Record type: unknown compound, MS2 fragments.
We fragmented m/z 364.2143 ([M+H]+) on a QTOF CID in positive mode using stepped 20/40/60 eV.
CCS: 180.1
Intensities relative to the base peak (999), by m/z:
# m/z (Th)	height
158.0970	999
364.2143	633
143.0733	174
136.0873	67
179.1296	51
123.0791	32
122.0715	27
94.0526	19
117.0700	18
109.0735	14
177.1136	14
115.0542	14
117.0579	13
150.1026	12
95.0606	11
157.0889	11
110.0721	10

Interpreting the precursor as [M+H]+ gives M = 364.2143 - 1.0073, i.e. 363.2070 Da.
Formula: C21H25N5O, +3.1 ppm, RDBE 12 (one of 29 candidates at 10 ppm).
Identify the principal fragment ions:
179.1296 C9H15N4+, loss of C12H11NO
158.0970 C11H12N+, loss of C10H14N4O
143.0733 C10H9N+, loss of C11H17N4O
136.0873 C7H10N3+, loss of C14H16N2O
Likely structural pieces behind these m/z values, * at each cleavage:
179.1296 *N1CCN(c2ccnc(C)n2)CC1
158.0970 *C(C)c1cn(C)c2ccccc12
It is 2-(1-methyl-1H-indol-3-yl)-1-[4-(2-methylpyrimidin-4-yl)piperazin-1-yl]propan-1-one, C21H25N5O; SMILES string Cc1nccc(N2CCN(C(=O)C(C)c3cn(C)c4ccccc34)CC2)n1.
